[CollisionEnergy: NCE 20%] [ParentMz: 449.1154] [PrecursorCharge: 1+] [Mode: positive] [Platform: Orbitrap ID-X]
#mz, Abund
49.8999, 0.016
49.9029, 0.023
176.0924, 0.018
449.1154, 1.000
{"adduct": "[M+H]+", "candidate_formulas": "C19H21ClN6O3S (-0.7 ppm), C14H21ClF4N6O2S (+2.2 ppm), C16H21FN4O8S (+3.8 ppm), C13H26Cl2N6O5S (+4.2 ppm); 170 CHNOPSFCl formulas within 5 ppm", "formula": "C19H21ClN6O3S", "smiles": "COc1ccc(S(=O)(=O)N2CCN(c3cc(-n4cccn4)nc(C)n3)CC2)cc1Cl"}
